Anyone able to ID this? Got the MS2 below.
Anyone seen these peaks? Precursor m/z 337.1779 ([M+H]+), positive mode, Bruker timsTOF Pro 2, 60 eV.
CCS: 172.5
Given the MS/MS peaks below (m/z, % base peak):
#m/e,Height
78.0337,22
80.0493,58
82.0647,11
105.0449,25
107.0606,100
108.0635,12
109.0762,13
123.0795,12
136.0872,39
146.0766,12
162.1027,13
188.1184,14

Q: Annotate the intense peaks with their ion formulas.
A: 136.0872 C7H10N3+; 107.0606 C6H7N2+; 105.0449 C6H5N2+; 80.0493 C5H6N+; 78.0337 C5H4N+
Q: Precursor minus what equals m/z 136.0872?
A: C11H11N3O
Q: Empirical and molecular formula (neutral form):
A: C18H20N6O
Q: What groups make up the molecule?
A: aniline nitrogen; pyridine; piperidine
Q: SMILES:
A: Cc1cnc(C)c(N2CCC(c3nc(-c4ccccn4)no3)CC2)n1
